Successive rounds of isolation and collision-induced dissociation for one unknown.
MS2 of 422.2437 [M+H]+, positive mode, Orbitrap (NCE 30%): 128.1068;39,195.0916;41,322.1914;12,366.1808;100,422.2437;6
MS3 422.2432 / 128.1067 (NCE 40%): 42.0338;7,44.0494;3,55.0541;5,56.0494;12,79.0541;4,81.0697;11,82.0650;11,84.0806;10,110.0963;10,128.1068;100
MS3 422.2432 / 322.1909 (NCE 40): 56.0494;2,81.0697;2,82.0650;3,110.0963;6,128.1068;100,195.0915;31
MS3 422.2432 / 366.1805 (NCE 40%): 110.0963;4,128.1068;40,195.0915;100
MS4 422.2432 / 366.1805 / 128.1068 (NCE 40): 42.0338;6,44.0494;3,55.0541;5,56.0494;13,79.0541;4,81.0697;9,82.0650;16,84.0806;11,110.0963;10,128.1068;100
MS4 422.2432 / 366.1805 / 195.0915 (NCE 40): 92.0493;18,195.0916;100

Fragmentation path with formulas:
C25H32N3O3+, minus C18H18N2O2 gives C7H14NO+
C25H32N3O3+, minus C5H8O2 gives C20H24N3O+
C25H32N3O3+, minus C4H8 gives C21H24N3O3+, minus C14H10N2O2 gives C7H14NO+
C25H32N3O3+, minus C4H8 gives C21H24N3O3+, minus C8H13NO3 gives C13H11N2+
formula	C25H31N3O3
smiles	CC(C)(C)OC(=O)N1CCC(C(CO)n2c(-c3ccccc3)nc3ccccc32)CC1
